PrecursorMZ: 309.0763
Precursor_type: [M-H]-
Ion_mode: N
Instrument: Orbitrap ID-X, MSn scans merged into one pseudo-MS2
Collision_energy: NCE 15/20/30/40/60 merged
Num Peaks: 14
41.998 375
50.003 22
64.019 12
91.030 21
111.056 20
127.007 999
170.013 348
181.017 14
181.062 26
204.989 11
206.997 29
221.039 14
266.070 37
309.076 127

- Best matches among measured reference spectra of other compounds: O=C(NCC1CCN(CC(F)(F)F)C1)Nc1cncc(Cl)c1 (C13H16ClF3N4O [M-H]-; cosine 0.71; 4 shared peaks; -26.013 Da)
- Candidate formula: C13H15ClN4O3
- Which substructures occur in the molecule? imide; urea; pyridine; aryl chloride
- Structure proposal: CC(C)N1C(=O)CC(NC(=O)Nc2cncc(Cl)c2)C1=O
